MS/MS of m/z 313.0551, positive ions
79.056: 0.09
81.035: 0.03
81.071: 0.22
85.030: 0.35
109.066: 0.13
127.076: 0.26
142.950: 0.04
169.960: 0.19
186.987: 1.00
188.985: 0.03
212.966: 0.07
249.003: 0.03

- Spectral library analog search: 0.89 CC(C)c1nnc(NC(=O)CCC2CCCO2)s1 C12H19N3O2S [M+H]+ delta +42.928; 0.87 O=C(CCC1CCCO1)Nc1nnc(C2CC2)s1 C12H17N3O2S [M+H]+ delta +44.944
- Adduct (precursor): [M+H]+
- Top-ranked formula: C13H17BrN2O2
- What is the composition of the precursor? C13H18BrN2O2+
- Putative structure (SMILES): Cc1nc(NC(=O)CCC2CCCO2)ccc1Br
- Which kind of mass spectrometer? Bruker timsTOF Pro 2
- CE: 40 eV
- Collision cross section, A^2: 160.7
